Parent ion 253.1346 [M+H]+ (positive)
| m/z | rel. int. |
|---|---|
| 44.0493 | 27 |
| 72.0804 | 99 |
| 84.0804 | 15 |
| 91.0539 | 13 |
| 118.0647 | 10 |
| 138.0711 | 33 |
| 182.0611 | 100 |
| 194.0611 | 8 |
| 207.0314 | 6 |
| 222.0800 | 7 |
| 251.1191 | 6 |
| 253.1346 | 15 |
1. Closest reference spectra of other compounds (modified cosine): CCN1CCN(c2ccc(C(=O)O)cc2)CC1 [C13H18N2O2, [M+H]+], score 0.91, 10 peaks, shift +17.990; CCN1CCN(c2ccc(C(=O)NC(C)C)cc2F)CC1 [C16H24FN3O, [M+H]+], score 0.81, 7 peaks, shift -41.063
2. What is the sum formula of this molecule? C13H17FN2O2
3. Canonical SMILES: C1CN(c2ccc(C(=O)O)cc2F)CCN1CC
4. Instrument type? Orbitrap ID-X
5. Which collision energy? NCE 45%
